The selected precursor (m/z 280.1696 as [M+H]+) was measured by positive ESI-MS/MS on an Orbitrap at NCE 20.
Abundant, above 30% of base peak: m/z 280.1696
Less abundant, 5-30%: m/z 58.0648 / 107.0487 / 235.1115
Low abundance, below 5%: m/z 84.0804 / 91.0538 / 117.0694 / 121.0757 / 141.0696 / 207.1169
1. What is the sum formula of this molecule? C19H21NO
2. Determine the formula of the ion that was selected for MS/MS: C19H22NO+
3. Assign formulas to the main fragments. 235.1115 C17H15O+; 107.0487 C7H7O+; 58.0648 C3H8N+
4. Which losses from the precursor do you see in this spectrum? C2H7N (dimethylamine or ethylamine) to 235.1115
5. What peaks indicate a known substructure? 58.0648 = dimethyliminium
6. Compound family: Dibenzoxepines
7. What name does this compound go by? doxepin
8. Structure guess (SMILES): CN(C)CCC=C1c2ccccc2COc2ccccc21
